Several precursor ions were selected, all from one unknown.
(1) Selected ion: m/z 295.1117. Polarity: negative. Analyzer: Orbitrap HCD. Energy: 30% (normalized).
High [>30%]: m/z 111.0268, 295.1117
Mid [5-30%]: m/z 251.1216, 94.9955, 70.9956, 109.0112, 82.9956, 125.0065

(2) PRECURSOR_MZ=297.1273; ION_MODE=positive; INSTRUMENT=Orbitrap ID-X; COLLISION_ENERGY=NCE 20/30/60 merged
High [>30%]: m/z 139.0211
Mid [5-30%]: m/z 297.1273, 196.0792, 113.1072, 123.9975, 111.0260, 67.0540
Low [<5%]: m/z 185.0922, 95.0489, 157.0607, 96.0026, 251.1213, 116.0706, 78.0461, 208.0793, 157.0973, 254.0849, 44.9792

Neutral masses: 296.1190 from 295.1117 as [M-H]-; 296.1200 from 297.1273 as [M+H]+.
Formula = C14H20N2O3S
Fragments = from the [M-H]- precursor, 251.1216 C13H19N2OS-, 111.0268 C6H7S-, 109.0112 C6H5S-, 94.9955 C5H3S-, 82.9956 C4H3S-
Smiles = O=C(O)CN1CCCN(C(=O)c2ccc(CC)s2)CC1
